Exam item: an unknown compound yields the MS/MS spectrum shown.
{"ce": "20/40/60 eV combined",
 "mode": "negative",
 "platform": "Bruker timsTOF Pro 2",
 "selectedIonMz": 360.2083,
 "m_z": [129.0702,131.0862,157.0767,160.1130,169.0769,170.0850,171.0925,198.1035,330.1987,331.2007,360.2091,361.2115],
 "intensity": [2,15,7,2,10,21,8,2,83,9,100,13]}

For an [M-H]- ion, the uncharged species has mass 360.2083 + 1.0073 = 361.2156 Da.
Only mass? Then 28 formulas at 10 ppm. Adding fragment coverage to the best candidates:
C23H27N3O +0.5 ppm, 87%
C13H25F2N9O +1.6 ppm, 76%
C20H28FN3O2 -2.7 ppm, 87%
C20H31N3OS -8.9 ppm, 87%
Equal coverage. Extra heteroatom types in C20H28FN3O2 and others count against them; C23H27N3O stands (+0.5 ppm, RDBE 12).
Proposed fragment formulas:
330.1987 C22H24N3-, loss of formaldehyde (CH2O)
171.0925 C11H11N2-, loss of C12H15NO
170.0850 C11H10N2-, loss of C12H16NO
169.0769 C11H9N2-, loss of C12H17NO
157.0767 C10H9N2-, loss of C13H17NO
131.0862 C10H11-, loss of C13H15N3O
Observed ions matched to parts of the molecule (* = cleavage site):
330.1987 *C1(c2ccccc2)CCCN(Cc2cn[nH]c2-c2cccc(C)c2)C1
171.0925 *Cc1cn[nH]c1-c1cccc(C)c1
170.0850 *Cc1cn[nH]c1-c1cccc(C)c1
169.0769 *Cc1cn[nH]c1-c1cccc(C)c1
Answer: C23H27N3O, Cc1cccc(-c2[nH]ncc2CN2CCCC(CO)(c3ccccc3)C2)c1
